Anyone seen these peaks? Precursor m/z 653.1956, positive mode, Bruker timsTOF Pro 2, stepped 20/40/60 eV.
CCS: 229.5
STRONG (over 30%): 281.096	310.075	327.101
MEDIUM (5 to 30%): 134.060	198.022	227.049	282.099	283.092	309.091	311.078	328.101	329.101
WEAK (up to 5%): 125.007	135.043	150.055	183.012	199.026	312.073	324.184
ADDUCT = [2M+H]+
FORMULA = C14H18N2O5S
FRAGMENTS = 327.101 C14H19N2O5S+, 310.075 C14H16NO5S+, 309.091 C14H17N2O4S+, 198.022 C8H8NO3S+, 134.060 C8H8NO+
SMILES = c1(C(N)=O)cc(S(=O)(=O)N2CCCC(C(=O)O)C2)ccc1C
